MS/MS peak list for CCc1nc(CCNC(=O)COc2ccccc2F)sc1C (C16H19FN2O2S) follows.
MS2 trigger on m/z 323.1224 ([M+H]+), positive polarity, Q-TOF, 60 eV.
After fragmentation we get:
strong (>30%): 139.0453 [C7H9NS+] 154.0690 [C8H12NS+]
medium (5-30%): 85.0107 97.0106 [C5H5S+] 101.0420 138.0378 152.0533 [C8H10NS+]
